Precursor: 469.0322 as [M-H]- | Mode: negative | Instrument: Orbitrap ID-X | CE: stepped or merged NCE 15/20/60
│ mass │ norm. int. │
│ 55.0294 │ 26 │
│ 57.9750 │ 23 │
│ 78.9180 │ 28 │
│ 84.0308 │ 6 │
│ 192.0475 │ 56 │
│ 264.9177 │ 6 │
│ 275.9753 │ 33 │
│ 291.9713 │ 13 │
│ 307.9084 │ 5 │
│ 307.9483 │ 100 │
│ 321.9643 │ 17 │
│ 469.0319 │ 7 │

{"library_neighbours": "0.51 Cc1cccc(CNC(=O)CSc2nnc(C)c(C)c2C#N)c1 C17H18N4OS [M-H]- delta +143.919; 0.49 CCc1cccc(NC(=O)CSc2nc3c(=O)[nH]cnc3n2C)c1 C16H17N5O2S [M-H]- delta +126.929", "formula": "C21H19BrN4O2S", "diagnostic_ions": "78.9180 = bromide", "rdbe": "14", "name": "2-{[5-(5-bromo-1-benzofuran-2-yl)-4-methyl-4H-1,2,4-triazol-3-yl]sulfanyl}-N-(1-phenylethyl)acetamide", "smiles": "CC(NC(=O)CSc1nnc(-c2cc3cc(Br)ccc3o2)n1C)c1ccccc1"}
